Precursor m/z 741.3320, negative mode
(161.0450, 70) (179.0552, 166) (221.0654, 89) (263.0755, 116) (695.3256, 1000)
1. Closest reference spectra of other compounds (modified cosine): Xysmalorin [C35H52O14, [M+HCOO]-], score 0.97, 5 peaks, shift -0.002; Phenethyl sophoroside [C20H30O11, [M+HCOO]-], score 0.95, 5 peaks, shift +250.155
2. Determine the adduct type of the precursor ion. [M+HCOO]-
3. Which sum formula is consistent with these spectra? C35H52O14
4. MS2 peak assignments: 695.3256 C35H51O14-, 263.0755 C10H15O8-, 221.0654 C8H13O7-, 179.0552 C6H11O6-, 161.0450 C6H9O5-
5. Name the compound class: Steroidal glycosides
6. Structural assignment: CC12CCC(OC3OC(CO)C(O)C(OC4OC(CO)C(O)C(O)C4O)C3O)CC1=CCC1C2CCC2(C)C(=C3COC(=O)C3)CCC12O
7. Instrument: Orbitrap ID-X
8. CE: NCE 15%
